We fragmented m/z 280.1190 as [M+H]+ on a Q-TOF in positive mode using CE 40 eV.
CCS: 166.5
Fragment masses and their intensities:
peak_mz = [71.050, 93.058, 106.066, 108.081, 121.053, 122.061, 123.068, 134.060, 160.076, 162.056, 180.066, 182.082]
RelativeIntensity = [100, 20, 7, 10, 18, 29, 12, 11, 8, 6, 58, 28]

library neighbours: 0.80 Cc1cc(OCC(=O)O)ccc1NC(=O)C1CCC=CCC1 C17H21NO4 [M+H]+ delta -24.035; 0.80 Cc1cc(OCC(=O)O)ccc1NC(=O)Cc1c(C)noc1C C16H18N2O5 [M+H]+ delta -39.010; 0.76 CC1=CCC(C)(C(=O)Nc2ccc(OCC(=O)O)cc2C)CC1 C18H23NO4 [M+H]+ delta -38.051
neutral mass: 279.1107
formula: C14H17NO5
rdbe: 7
groups: carboxylic acid; amide; benzene ring
smiles: Cc1cc(OCC(=O)O)ccc1NC(=O)C1CCCO1
name: 2-{3-methyl-4-[(2S)-oxolane-2-amido]phenoxy}acetic acid
